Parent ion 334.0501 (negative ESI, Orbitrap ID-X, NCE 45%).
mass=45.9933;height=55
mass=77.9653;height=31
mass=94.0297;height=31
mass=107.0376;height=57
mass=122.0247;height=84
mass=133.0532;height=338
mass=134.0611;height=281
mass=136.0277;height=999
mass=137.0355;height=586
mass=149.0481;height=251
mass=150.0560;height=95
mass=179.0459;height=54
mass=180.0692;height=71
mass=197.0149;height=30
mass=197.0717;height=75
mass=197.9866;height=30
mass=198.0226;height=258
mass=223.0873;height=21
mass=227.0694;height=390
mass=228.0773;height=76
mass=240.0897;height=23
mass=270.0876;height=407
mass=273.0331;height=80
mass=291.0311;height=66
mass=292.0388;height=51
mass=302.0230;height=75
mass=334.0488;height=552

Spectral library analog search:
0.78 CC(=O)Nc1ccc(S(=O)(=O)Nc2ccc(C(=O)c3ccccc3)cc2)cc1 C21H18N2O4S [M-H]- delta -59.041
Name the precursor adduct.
[M-H]-
Elemental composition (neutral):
C14H13N3O5S
Based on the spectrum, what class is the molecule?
Sulfanilides
Identify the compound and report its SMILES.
CC(=O)Nc1ccc(S(=O)(=O)Nc2ccc([N+](=O)[O-])cc2)cc1
Proposed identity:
sulfanitran
